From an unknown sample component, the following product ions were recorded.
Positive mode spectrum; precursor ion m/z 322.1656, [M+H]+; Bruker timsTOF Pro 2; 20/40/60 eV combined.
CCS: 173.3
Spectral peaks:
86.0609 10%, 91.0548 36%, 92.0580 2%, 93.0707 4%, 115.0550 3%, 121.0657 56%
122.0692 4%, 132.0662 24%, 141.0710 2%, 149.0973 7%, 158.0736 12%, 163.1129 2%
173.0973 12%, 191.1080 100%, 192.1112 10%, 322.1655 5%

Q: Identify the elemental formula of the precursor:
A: C17H24NO5+
Q: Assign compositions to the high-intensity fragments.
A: 191.1080 C12H15O2+, 121.0657 C8H9O+, 91.0548 C7H7+
Q: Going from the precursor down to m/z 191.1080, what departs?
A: C5H9NO3
Q: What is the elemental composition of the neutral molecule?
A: C17H23NO5
Q: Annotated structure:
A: COc1ccccc1CC(C)CC(=O)N1CCOCC1C(=O)O
